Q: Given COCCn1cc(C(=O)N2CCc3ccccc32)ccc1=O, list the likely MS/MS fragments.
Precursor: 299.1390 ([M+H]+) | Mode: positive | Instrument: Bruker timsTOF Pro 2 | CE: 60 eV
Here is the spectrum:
77.039 8 C6H5+
78.034 17 C5H4N+
79.019 6 C5H3O+
91.055 7 C7H7+
92.049 5 C6H6N+
93.021 10 C5H3NO+
94.029 17 C5H4NO+
96.045 21 C5H6NO+
98.061 16
106.029 6 C6H4NO+
118.065 12 C8H8N+
120.045 49 C7H6NO+
121.053 100 C7H7NO+
122.024 22 C6H4NO2+
128.050 30 C9H6N+
150.056 21 C8H8NO2+
156.080 6
167.074 7
196.077 7
Ion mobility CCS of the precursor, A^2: 172.1
